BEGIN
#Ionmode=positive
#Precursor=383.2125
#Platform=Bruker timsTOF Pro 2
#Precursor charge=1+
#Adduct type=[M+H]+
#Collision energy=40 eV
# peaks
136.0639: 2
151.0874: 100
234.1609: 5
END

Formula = C18H30N4O3S
Groups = amide; sulfonamide; piperidine; pyrazole
Smiles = CC(C)c1cc(C(=O)N2CCCC(S(=O)(=O)NC3CCCC3)C2)nn1C
